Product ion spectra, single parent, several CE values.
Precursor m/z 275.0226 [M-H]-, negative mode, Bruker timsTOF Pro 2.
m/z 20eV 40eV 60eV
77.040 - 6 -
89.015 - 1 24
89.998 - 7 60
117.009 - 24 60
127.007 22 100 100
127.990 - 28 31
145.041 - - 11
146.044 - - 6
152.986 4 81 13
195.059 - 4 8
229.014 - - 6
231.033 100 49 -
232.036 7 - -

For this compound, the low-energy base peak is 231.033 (C12H8ClN2O-) and the high-energy base peak is 127.007 (C5H4ClN2-).
Q: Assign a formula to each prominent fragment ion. 231.033 C12H8ClN2O-, 152.986 C6H2ClN2O-, 127.007 C5H4ClN2-, 117.009 C6HN2O-, 89.015 C5HN2-. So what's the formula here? C13H9ClN2O3. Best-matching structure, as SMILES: O=C(O)c1ccccc1C(=O)Nc1ccc(Cl)cn1. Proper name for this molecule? 2-[(5-chloropyridin-2-yl)carbamoyl]benzoic acid.
